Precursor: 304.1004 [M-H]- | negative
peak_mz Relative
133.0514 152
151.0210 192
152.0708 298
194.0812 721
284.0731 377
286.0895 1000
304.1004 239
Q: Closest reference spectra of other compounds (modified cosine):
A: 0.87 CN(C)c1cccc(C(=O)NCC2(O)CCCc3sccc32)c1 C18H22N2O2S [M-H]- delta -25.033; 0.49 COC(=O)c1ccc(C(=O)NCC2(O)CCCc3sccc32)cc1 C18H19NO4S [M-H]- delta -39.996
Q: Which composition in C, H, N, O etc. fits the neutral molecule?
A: C16H19NO3S
Q: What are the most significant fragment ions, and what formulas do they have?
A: 286.0895 C16H16NO2S-, 194.0812 C10H12NO3-, 152.0708 C8H10NO2-, 151.0210 C8H7OS-
Q: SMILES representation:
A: Cc1cc(C(=O)NCC2(O)CCCc3sccc32)c(C)o1
Q: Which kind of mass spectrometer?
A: Orbitrap ID-X
Q: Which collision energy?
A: NCE 30%
